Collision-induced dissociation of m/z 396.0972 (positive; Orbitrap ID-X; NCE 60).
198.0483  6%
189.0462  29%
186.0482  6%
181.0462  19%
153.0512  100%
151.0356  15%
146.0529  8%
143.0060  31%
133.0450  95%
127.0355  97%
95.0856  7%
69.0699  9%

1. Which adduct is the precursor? [M+H]+
2. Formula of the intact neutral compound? C20H17ClF3NO2
3. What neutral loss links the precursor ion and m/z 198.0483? C10H8F2O2
4. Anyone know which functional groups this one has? amide; benzene ring; aryl fluoride; aryl chloride
5. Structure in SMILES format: O=C(NC1CCOC1c1ccc(Cl)c(F)c1)C1CC1c1c(F)cccc1F
